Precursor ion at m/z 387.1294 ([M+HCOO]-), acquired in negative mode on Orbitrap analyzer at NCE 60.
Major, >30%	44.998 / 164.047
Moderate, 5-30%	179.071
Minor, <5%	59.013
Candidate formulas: C16H22O8 (-0.8 ppm), C13H14N10O2 (+3.1 ppm), C17H26O3S2 (-3.3 ppm), C10H18ClF3N8 (+4.9 ppm); 37 CHNOPSFCl formulas within 5 ppm. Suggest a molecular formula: C16H22O8. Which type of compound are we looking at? Organooxygen compounds. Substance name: Praeroside. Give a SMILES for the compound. CCC(=O)c1ccc(OC2OC(CO)C(O)C(O)C2O)c(OC)c1.
